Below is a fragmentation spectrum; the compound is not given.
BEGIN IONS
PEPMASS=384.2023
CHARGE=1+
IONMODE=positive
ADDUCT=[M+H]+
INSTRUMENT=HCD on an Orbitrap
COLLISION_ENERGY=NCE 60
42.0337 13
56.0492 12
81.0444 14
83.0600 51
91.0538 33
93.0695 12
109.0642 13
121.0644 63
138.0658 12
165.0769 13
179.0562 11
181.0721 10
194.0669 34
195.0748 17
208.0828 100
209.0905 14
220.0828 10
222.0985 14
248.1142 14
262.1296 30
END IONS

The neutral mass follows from [M+H]+ as 384.2023 - 1.0073 = 383.1950 Da.
At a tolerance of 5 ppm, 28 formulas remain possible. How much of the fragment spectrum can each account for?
C15H26ClN9O +0.4 ppm, 100%
C14H26N9O2P +0.8 ppm, 100%
C20H25N5O3 -1.9 ppm, 98%
C15H28F3N5OS -4.3 ppm, 80%
C17H26FN5O4 -4.9 ppm, 98%
Fragment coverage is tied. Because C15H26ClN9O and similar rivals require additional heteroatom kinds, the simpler C20H25N5O3 is chosen (-1.9 ppm; RDBE 11).
Fragment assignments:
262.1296 C12H16N5O2+, loss of C8H10O
248.1142 C11H14N5O2+, loss of C9H12O
208.0828 C8H10N5O2+, loss of C12H16O
195.0748 C7H9N5O2+, loss of C13H17O
194.0669 C7H8N5O2+, loss of C13H18O
121.0644 C8H9O+, loss of C12H17N5O2
91.0538 C7H7+, loss of C13H19N5O3; benzyl/tropylium
Cleaved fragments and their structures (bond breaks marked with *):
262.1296 *C1CCN(c2nc3c(c(=O)[nH]c(=O)n3C)n2C)CC1
195.0748 *N(*)c1nc2c(c(=O)[nH]c(=O)n2C)n1C
194.0669 *N(*)c1nc2c(c(=O)[nH]c(=O)n2C)n1C
121.0644 *Cc1ccccc1OC
Record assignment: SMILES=n1(C)c(=O)[nH]c(=O)c2c1nc(N1CCC(Cc3ccccc3OC)CC1)n2C; formula=C20H25N5O3
